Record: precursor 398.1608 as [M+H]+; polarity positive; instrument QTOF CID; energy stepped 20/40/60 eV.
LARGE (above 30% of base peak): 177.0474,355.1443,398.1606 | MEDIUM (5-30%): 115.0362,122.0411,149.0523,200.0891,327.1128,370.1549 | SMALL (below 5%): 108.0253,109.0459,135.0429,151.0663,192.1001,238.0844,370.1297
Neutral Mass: 397.1526
Precursor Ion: C18H20F4N5O+
Fragments: 200.0891 C10H12F2NO+; 192.1001 C9H13F3N+; 135.0429 C6H6F3+
Formula: C18H19F4N5O
Smiles: c1(C)nnnn1-c1ccc(C(=O)N2CCC(C(F)(F)F)C3(CCC3)C2)c(F)c1
Name: 6-[2-fluoro-4-(5-methyl-1H-1,2,3,4-tetrazol-1-yl)benzoyl]-9-(trifluoromethyl)-6-azaspiro[3.5]nonane
